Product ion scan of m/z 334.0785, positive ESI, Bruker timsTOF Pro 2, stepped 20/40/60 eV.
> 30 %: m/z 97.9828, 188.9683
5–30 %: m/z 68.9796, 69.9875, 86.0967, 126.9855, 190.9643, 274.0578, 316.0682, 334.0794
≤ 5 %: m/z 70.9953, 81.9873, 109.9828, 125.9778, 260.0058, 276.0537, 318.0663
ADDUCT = [M+H]+
CANDIDATE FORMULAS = C13H19NO5S2 (+2.3 ppm), C16H16ClN3OS (+2.9 ppm), C12H14F2N3O4P (+6.7 ppm), C10H21Cl2N3O3S (+9.5 ppm); 80 CHNOPSFCl formulas within 10 ppm
FORMULA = C13H19NO5S2
FRAGMENTS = 316.0682 C13H18NO4S2+, 274.0578 C11H16NO3S2+, 188.9683 C6H5O3S2+
SMILES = O=C(c1ccc(S(C)(=O)=O)s1)N(CCC(=O)O)CC(C)C
